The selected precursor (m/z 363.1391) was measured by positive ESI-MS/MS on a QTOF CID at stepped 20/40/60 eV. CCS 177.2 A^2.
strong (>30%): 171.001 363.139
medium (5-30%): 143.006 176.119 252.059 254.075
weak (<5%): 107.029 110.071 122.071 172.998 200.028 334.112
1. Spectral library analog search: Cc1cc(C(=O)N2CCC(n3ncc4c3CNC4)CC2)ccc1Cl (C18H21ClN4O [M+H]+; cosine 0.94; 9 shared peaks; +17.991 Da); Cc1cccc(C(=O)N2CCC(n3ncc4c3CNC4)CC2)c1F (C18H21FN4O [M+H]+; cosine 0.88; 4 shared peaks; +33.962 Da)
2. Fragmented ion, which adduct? [M+H]+
3. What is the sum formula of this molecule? C18H20ClFN4O
4. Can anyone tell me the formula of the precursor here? C18H21ClFN4O+
5. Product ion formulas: 254.075 C13H14ClFNO+; 252.059 C13H12ClFNO+; 176.119 C10H14N3+; 171.001 C8H5ClFO+; 143.006 C7H5ClF+
6. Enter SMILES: C1NCc2c1cnn2C1CCN(C(=O)c2ccc(C)c(Cl)c2F)CC1
7. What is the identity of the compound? 1-(3-chloro-2-fluoro-4-methylbenzoyl)-4-{1H,4H,5H,6H-pyrrolo[3,4-c]pyrazol-1-yl}piperidine
